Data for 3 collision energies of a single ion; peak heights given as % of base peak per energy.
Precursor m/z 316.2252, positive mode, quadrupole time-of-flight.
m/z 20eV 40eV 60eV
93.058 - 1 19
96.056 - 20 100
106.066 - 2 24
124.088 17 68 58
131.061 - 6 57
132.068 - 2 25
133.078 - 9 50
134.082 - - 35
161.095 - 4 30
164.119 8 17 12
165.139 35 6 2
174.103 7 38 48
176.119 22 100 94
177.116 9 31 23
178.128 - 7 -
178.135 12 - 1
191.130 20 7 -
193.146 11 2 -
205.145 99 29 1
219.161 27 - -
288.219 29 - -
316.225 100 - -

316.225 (C16H26N7+) dominates at low energy and 96.056 (C4H6N3+) at high energy.
Q: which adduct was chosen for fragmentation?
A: [M+H]+
Q: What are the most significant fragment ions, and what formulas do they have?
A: 205.145 C11H17N4+; 193.146 C10H17N4+; 191.130 C10H15N4+; 178.135 C10H16N3+; 177.116 C9H13N4+; 176.119 C10H14N3+; 174.103 C10H12N3+; 164.119 C9H14N3+
Q: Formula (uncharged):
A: C16H25N7
Q: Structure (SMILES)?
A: CCn1nnc(C)c1CN1CCCC1c1ccc(N(C)C)nn1
Q: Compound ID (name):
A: 6-{1-[(1-ethyl-4-methyl-1H-1,2,3-triazol-5-yl)methyl]pyrrolidin-2-yl}-N,N-dimethylpyridazin-3-amine
